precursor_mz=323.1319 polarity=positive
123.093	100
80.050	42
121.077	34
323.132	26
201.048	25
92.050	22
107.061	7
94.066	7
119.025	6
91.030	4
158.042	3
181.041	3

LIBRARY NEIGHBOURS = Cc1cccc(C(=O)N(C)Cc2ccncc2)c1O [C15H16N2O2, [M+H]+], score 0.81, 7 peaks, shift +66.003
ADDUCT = [M+H]+
NEUTRAL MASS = 322.1241
CANDIDATE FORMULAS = C10H19F5N4S (-1.4 ppm), C15H16F2N4O2 (+1.5 ppm), C10H16F6N4O (+5.6 ppm), C7H21ClF2N8S (-6.3 ppm), C12H20F2N4O2S (-8.9 ppm); 53 CHNOPSFCl formulas within 10 ppm
FORMULA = C15H16F2N4O2
FRAGMENTS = 201.048 C8H7F2N2O2+, 107.061 C6H7N2+, 80.050 C5H6N+
GROUPS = urea; pyridine
SMILES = CN(Cc1ccncc1)C(=O)Nc1cccc(OCC(F)F)n1
INSTRUMENT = Bruker timsTOF Pro 2
COLLISION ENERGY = stepped 20/40/60 eV
CCS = 173.6
